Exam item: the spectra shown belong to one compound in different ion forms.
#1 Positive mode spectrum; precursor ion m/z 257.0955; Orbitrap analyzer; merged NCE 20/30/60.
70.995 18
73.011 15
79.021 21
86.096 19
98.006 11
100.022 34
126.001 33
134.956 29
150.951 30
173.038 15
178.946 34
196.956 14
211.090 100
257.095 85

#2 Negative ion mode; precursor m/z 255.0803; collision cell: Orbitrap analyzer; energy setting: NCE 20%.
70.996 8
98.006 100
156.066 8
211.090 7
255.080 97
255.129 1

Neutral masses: 256.0882 from 257.0955 as [M+H]+, 256.0876 from 255.0803 as [M-H]-.
Formula	C11H16N2O3S
Fragments	from the [M-H]- precursor, 211.090 C10H15N2OS-, 156.066 C7H10NO3-, 98.006 C4H4NS-
Smiles	Cc1ncsc1C(=O)NC(C(=O)O)C(C)(C)C
